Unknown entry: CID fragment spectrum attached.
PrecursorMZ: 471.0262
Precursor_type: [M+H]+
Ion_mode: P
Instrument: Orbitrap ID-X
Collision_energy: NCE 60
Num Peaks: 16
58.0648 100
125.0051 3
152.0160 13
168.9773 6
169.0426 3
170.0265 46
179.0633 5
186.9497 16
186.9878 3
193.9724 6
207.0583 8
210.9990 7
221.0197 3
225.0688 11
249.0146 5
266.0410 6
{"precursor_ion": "C16H20BrN6O2S2+", "fragments": "266.0410 C11H12N3OS2+; 210.9990 C8H7N2OS2+; 207.0583 C10H11N2OS+; 193.9724 C8H4NOS2+; 186.9497 C5H4BrN2O+; 179.0633 C9H11N2S+; 152.0160 C7H6NOS+; 58.0648 C3H8N+", "formula": "C16H19BrN6O2S2", "rdbe": "10", "smiles": "C(=O)(NC(=S)Nc1sc2c(c1C(N)=O)CCN(CC)C2)c1c(Br)cnn1C"}
